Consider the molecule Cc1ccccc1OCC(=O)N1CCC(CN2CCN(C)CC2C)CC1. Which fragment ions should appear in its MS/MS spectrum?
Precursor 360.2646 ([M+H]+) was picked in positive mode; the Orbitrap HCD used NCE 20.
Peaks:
98.0963  2 C6H12N+
218.1540  4 C14H20NO+
246.1487  16 C15H20NO2+
360.2644  100 C21H34N3O2+
